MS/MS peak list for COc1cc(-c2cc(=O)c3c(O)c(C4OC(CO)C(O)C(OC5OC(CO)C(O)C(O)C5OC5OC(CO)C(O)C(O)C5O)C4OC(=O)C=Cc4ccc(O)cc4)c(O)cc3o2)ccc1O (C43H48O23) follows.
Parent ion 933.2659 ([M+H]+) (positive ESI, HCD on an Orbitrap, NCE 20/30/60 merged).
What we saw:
strong (>30%): 147.0439 [C9H7O2+] 313.0710 [C17H13O6+] 343.0815 [C18H15O7+]
medium (5-30%): 65.0383 [C5H5+] 91.0539 [C7H7+] 119.0488 [C8H7O+] 291.0868 309.0977 328.0576 [C17H12O7+] 339.0869 [C19H15O6+] 367.0819 [C20H15O7+] 475.1236 505.1349 529.1355 607.1675 625.1759
